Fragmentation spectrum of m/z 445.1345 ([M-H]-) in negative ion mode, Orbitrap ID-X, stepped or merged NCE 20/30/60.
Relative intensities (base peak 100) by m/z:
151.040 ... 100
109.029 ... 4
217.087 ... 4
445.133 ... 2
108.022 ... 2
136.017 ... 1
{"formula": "C19H26O12", "smiles": "CC(=O)c1ccc(OC2OCC(O)C(O)C2OC2(CO)OC(CO)C(O)C2O)c(O)c1"}
